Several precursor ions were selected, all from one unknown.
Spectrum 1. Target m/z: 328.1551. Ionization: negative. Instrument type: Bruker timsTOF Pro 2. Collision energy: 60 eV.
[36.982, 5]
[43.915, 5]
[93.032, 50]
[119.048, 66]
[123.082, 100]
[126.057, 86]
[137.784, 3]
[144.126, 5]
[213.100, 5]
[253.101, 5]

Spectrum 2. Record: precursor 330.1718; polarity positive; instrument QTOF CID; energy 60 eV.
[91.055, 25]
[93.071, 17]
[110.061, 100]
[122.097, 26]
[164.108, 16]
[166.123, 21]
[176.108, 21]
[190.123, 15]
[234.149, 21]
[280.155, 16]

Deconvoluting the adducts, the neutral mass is 329.1624 from 328.1551 as [M-H]-, 329.1645 from 330.1718 as [M+H]+.
formula: C16H24FNO5
fragments: from the [M+H]+ precursor, 234.149 C14H20NO2+; 190.123 C12H16NO+; 176.108 C8H15FNO2+; 91.055 C4H8FO+
smiles: O=C(O)C1CCC(C2CCN(C(=O)C3(F)CCOCC3)CC2)O1
